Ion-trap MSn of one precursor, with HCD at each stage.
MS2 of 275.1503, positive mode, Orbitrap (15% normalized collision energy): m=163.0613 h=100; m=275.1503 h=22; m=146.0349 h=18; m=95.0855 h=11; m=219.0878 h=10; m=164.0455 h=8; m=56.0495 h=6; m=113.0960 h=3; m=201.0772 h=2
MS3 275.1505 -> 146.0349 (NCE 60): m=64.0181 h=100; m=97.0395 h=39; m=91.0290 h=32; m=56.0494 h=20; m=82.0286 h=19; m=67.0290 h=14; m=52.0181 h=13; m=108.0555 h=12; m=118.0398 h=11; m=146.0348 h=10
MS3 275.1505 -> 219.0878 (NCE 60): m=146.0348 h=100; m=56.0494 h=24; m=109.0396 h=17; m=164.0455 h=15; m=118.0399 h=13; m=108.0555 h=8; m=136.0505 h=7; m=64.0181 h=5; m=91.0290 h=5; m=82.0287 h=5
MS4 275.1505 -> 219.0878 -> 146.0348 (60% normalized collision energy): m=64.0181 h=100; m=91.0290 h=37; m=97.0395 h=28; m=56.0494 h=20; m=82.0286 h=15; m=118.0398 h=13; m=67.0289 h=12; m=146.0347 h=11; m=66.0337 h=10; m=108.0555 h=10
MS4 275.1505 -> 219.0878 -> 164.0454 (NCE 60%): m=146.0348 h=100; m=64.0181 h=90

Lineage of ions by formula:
C14H19N4O2+ -(C7H15NO)-> C7H4N3O+
C14H19N4O2+ -(C4H8)-> C10H11N4O2+ -(C3H7NO)-> C7H4N3O+
C14H19N4O2+ -(C4H8)-> C10H11N4O2+ -(C3H5N)-> C7H6N3O2+
- What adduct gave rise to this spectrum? [M+H]+
- Elemental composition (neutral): C14H18N4O2
- Annotated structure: C1(C)(C)CC(NC(=O)c2cnn3cccnc23)CCO1
